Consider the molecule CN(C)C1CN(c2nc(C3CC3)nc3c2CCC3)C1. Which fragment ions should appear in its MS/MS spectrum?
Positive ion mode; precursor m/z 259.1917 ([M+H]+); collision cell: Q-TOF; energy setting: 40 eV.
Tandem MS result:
m/z | 80.051 | 94.066 | 121.077 | 132.082 | 147.093 | 159.093 | 172.088 | 173.095 | 188.119 | 190.135 | 202.135 | 214.135
Relative intensity | 27 | 154 | 585 | 32 | 31 | 265 | 32 | 32 | 1000 | 67 | 70 | 27
Collision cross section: 165.3
